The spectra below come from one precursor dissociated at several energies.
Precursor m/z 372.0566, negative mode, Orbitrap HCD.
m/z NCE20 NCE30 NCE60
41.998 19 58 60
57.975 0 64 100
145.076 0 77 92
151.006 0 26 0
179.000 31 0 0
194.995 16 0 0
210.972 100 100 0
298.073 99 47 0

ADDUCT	[M-H]-
FRAGMENTS	298.073 C16H13ClN3O-; 210.972 C8H4ClN2OS-; 179.000 C8H4ClN2O-; 151.006 C7H4ClN2-; 41.998 CNO-
FORMULA	C18H16ClN3O2S
SMILES	Cc1ccc(C)c(N2C(=O)CSC2=NNC(=O)c2ccccc2Cl)c1
